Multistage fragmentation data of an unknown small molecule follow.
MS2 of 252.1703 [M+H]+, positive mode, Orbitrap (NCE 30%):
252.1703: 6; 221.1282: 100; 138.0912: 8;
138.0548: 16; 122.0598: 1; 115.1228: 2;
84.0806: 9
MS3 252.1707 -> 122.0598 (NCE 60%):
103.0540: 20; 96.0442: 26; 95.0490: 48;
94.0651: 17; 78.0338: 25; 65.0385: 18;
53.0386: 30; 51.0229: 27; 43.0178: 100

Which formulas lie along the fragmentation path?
C13H22N3O2+ -(C6H14N2O)-> C7H8NO+
{"formula": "C13H21N3O2", "smiles": "CNCC1CCCN1C(=O)CCc1cc(C)on1"}
